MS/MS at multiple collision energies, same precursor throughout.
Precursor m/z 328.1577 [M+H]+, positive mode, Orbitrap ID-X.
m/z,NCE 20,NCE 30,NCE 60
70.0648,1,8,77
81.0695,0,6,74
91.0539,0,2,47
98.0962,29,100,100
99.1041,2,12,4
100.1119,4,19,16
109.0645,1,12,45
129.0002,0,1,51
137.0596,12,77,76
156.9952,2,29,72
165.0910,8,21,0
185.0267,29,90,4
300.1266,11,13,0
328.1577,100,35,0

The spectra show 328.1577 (C16H26NO4S+) as the strongest signal at low energy, with 98.0962 (C6H12N+) taking its place at high energy.
{"fragments": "300.1266 C14H22NO4S+; 185.0267 C8H9O3S+; 165.0910 C10H13O2+; 137.0596 C8H9O2+; 129.0002 C5H5O2S+; 109.0645 C7H9O+; 100.1119 C6H14N+; 99.1041 C6H13N+", "formula": "C16H25NO4S", "name": "1-(2,5-diethoxyphenyl)sulfonylazepane", "smiles": "CCOc1ccc(OCC)c(S(=O)(=O)N2CCCCCC2)c1"}
